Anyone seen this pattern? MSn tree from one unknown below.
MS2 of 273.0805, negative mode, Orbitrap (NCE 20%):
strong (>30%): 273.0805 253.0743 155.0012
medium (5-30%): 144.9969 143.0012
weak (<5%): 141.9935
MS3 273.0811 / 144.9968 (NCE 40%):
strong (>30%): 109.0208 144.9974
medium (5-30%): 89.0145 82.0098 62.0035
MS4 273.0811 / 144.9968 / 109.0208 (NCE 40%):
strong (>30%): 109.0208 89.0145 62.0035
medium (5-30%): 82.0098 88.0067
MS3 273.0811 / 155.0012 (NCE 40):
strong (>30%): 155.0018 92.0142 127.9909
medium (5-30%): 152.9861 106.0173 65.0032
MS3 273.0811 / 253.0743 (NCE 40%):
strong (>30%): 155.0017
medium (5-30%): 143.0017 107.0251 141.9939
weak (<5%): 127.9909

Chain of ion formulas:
C12H15ClFN2O2-, minus C7H12O2 gives C5H3ClFN2-, minus ClH gives C5H2FN2-
C12H15ClFN2O2-, minus FH gives C12H14ClN2O2-
{"adduct": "[M-H]-", "formula": "C12H16ClFN2O2", "smiles": "OC1(CCNc2c(F)cncc2Cl)CCOCC1"}
